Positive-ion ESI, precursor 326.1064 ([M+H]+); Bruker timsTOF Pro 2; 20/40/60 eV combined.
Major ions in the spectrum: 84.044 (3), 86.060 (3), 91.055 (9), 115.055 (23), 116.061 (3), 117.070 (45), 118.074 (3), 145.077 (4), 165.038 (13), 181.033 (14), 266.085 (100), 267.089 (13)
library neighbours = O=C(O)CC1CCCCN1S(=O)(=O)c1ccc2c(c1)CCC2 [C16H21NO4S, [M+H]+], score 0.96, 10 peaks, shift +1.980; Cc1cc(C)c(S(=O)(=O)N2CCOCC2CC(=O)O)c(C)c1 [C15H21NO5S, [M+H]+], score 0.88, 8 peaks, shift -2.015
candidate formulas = C16H15N5OS (-1.9 ppm), C15H19NO5S (+2.2 ppm), C11H19NO10 (-5.5 ppm), C16H20FNOS2 (+6.4 ppm), C8H19F4N5S2 (-8.2 ppm); 57 CHNOPSFCl formulas within 10 ppm
formula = C15H19NO5S
fragments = 266.085 C13H16NO3S+, 181.033 C9H9O2S+, 165.038 C9H9OS+, 117.070 C9H9+, 115.055 C9H7+, 91.055 C7H7+, 84.044 C4H6NO+
diagnostic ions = 91.055 = benzyl/tropylium
smiles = O=C(O)CC1COCCN1S(=O)(=O)c1ccc2c(c1)CCC2
